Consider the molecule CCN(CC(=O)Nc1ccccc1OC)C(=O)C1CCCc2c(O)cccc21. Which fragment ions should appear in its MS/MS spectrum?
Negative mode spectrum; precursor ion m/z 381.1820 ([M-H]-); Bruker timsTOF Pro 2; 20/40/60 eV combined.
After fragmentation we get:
107.038, 58 C6H5NO- | 134.024, 100 C7H4NO2- | 158.087, 3 | 173.056, 24
CCS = 206.1
